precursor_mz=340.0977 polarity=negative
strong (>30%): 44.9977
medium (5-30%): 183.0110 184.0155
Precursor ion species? [M+HCOO]-. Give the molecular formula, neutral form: C13H17N3O3S. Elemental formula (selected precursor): C14H18N3O5S-. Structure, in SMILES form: S(=O)(=O)(c1cnn(C)c1)N(CC(C)O)c1ccccc1. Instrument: Orbitrap ID-X. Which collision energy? 60% (normalized).
